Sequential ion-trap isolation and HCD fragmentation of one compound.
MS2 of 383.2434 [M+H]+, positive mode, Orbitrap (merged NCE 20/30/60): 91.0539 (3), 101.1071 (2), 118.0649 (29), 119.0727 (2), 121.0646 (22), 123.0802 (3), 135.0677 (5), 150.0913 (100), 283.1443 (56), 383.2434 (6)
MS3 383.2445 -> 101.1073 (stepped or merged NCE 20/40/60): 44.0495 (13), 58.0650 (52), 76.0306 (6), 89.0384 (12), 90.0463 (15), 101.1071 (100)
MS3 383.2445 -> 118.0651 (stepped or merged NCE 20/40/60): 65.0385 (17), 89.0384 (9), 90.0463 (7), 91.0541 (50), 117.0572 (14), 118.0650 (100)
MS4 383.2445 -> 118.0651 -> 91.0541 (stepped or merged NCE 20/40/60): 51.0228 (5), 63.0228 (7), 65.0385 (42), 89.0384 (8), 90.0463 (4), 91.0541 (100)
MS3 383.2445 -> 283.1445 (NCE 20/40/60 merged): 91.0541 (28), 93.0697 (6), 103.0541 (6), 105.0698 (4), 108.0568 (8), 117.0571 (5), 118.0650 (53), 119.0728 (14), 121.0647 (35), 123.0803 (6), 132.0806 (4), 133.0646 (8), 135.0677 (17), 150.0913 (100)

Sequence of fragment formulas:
C22H31N4O2+ -(C17H18N2O2)-> C5H13N2+
C22H31N4O2+ -(C14H23N3O2)-> C8H8N+ -(CHN)-> C7H7+
C22H31N4O2+ -(C5H12N2)-> C17H19N2O2+
Which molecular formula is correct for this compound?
C22H30N4O2
Report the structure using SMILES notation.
COc1ccc(C(CNC(=O)Nc2cccc(C)c2)N2CCN(C)CC2)cc1
